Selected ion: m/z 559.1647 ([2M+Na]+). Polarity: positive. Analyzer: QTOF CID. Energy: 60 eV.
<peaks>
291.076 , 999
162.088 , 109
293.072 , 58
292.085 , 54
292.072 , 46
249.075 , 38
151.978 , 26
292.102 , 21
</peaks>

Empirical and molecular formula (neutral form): C12H16N2O3S. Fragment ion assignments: 162.088 C8H13NNaO+. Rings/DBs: 6. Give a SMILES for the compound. O=C(O)CCC1CCCCN1C(=O)c1cscn1. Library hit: 3-[1-(1,3-thiazole-4-carbonyl)piperidin-2-yl]propanoic acid.
